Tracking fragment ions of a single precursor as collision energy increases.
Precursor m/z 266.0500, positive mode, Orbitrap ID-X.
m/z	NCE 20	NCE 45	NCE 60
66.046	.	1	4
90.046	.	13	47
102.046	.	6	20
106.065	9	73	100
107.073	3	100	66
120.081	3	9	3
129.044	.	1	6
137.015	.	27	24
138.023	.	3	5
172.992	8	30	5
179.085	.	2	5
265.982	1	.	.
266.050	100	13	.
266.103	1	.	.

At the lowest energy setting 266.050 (C14H14Cl2N+) is the base peak; at the highest, 106.065 (C7H8N+) is.
Question: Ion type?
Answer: [M+H]+
Question: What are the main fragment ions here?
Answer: 172.992 C8H7Cl2+, 137.015 C8H6Cl+, 107.073 C7H9N+, 106.065 C7H8N+, 102.046 C8H6+, 90.046 C7H6+
Question: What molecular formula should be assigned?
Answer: C14H13Cl2N
Question: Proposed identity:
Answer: 4-(3,4-Dichlorophenethyl)aniline
Question: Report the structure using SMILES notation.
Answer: Nc1ccc(CCc2ccc(Cl)c(Cl)c2)cc1
